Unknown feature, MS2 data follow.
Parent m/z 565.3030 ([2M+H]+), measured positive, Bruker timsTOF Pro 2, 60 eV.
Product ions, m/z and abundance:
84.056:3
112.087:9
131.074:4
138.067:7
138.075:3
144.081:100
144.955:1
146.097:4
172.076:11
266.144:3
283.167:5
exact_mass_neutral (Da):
282.1481
Which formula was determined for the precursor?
C32H37N8O2+
Give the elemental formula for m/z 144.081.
C10H10N+
Which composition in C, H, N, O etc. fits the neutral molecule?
C16H18N4O
What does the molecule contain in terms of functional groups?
amide; benzene ring; indole; pyrazole
Can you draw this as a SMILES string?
CCc1cc(NC(=O)Cc2cn(C)c3ccccc23)[nH]n1
What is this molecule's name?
N-(3-ethyl-1H-pyrazol-5-yl)-2-(1-methyl-1H-indol-3-yl)acetamide
